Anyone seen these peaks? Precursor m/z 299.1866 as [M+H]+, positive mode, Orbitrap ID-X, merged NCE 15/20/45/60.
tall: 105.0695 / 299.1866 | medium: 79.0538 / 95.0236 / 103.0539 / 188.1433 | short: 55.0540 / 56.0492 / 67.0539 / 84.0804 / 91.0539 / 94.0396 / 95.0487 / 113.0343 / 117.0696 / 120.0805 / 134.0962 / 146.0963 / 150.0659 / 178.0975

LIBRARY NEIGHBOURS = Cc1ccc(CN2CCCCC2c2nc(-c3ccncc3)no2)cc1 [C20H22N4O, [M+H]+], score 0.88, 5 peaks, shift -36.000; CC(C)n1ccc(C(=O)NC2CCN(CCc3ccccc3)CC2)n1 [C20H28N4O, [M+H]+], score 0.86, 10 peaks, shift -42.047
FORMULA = C17H22N4O
GROUPS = amide, tertiary amine, benzene ring, piperidine, pyrazole
SMILES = O=C(NC1CCN(CCc2ccccc2)CC1)c1ccn[nH]1
